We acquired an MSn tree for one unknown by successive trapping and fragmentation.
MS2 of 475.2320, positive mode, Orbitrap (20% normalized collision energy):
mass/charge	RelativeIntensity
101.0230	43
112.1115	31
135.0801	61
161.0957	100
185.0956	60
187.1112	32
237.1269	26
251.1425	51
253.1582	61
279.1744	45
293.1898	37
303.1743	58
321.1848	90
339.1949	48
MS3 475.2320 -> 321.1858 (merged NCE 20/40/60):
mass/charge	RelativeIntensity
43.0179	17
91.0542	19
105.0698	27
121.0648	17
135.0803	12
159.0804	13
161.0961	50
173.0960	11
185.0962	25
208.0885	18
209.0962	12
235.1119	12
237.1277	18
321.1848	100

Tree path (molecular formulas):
C26H35O8+ -(C4H10O6)-> C22H25O2+
Which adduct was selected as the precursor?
[M+H]+
Formula:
C26H34O8
Report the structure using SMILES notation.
CC1CC2C(C(O)CC3(C)C2CCC3(O)C(=O)COC(=O)CCC(=O)O)C2(C)C=CC(=O)C=C12
Name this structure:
Methylprednisolone hemisuccinate
